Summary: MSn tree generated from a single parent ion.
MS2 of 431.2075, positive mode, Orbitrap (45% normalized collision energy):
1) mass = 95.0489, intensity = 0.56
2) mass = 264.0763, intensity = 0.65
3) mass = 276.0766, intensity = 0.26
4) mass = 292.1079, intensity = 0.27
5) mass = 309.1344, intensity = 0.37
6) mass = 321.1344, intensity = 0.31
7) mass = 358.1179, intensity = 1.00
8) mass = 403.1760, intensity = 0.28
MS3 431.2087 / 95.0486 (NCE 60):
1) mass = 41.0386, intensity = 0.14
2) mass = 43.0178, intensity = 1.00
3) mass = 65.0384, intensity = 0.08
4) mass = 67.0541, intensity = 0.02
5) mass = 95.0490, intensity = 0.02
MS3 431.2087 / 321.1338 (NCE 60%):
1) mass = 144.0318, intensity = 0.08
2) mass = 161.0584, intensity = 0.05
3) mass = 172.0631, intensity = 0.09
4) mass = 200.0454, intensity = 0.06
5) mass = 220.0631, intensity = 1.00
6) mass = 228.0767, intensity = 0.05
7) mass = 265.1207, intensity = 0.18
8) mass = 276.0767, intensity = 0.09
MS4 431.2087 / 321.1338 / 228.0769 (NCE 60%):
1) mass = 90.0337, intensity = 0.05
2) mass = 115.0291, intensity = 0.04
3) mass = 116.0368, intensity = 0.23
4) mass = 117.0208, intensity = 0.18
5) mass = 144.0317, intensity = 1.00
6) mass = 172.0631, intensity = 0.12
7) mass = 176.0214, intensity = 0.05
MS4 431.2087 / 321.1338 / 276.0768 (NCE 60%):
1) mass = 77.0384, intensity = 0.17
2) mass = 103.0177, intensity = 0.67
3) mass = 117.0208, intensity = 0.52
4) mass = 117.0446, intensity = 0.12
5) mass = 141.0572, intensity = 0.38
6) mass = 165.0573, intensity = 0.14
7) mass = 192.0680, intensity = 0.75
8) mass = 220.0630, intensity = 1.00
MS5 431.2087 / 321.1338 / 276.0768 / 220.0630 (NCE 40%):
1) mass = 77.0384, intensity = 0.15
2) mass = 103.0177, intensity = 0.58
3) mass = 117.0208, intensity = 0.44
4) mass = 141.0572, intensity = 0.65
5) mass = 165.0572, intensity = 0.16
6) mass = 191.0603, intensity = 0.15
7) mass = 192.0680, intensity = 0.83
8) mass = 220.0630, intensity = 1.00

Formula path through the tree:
C25H27N4O3+, minus C19H20N4O2 gives C6H7O+
C25H27N4O3+, minus C7H10O gives C18H17N4O2+, minus C2H7N gives C16H10N3O2+, minus C2H2NO gives C14H8N2O+
1. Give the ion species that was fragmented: [M+H]+
2. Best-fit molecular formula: C25H26N4O3
3. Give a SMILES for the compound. CCN(CC)c1nc2cc(C(=O)NCc3ccc(C)o3)ccc2c(=O)n1-c1ccccc1
